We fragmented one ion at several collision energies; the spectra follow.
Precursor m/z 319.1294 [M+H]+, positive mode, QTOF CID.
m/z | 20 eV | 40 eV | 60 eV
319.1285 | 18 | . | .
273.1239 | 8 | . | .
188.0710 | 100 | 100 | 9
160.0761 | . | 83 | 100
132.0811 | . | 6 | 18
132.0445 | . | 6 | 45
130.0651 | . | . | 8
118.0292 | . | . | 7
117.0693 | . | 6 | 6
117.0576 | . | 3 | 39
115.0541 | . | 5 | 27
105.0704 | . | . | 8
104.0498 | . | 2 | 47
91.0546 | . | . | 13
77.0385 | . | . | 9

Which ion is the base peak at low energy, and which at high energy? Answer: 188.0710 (C11H10NO2+) and 160.0761 (C10H10NO+), respectively.
{"fragments": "188.0710 C11H10NO2+, 160.0761 C10H10NO+, 132.0811 C9H10N+, 132.0445 C8H6NO+, 117.0576 C8H7N+, 115.0541 C9H7+, 104.0498 C7H6N+", "formula": "C16H18N2O5", "smiles": "O=C(O)C1CN(C(=O)c2cccc(N3CCCC3=O)c2)CCO1"}
